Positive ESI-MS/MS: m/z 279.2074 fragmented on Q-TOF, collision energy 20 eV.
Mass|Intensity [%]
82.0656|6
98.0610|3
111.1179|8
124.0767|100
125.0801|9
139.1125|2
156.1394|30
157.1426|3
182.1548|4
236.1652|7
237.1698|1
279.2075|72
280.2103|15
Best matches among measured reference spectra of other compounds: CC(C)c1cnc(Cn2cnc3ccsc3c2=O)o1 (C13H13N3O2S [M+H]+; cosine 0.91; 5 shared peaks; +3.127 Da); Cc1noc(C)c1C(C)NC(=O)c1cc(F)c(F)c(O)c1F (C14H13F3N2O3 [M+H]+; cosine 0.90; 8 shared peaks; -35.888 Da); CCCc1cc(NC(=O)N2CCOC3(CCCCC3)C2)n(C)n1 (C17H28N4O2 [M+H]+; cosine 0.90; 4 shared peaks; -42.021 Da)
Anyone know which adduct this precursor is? [M+H]+
Suggest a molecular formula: C16H26N2O2
Major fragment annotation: 236.1652 C14H22NO2+, 182.1548 C11H20NO+, 156.1394 C9H18NO+, 124.0767 C7H10NO+, 111.1179 C8H15+, 82.0656 C5H8N+
Which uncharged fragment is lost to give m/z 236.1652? C2H5N
Which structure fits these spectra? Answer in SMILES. CCC1CCC(C(=O)NC(C)c2c(C)noc2C)CC1
Known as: (1s,4r)-N-[1-(3,5-dimethyl-1,2-oxazol-4-yl)ethyl]-4-ethylcyclohexane-1-carboxamide
